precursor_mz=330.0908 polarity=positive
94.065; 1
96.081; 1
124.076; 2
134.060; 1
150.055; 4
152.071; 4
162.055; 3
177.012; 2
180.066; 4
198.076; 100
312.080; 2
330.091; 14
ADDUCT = [M+H]+
NEUTRAL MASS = 329.0834
FORMULA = C16H15N3O3S
GROUPS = amide; benzene ring; thiazole
SMILES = o1cc(C(=O)Nc2ccc3ncsc3c2)nc1C1CCOCC1
INSTRUMENT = Orbitrap ID-X
COLLISION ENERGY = 30% (normalized)
